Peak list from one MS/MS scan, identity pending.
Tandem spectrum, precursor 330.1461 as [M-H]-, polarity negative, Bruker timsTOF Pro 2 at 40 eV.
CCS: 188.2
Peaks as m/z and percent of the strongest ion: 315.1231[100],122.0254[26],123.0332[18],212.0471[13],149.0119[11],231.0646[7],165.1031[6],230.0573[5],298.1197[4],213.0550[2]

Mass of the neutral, [M-H]- basis: 330.1461 + 1.0073 = 331.1534 Da
Formula: C17H21N3O4, +0.5 ppm, RDBE 9 (one of 44 candidates at 10 ppm).
Major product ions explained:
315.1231 C16H17N3O4-, loss of a methyl radical (CH3)
230.0573 C11H8N3O3-, loss of C6H12O
212.0471 C11H6N3O2-, loss of C6H14O2
165.1031 C9H13N2O-, loss of C8H7NO3
149.0119 C7H3NO3-, loss of C10H17N2O
123.0332 C6H5NO2-, loss of C11H15N2O2
122.0254 C6H4NO2-, loss of C11H16N2O2
This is N-(2-hydroxy-5-methoxyphenyl)-5-methyl-1-(oxan-4-yl)-1H-pyrazole-4-carboxamide (C17H21N3O4): O(C)c1ccc(O)c(NC(=O)c2cnn(C3CCOCC3)c2C)c1
Remember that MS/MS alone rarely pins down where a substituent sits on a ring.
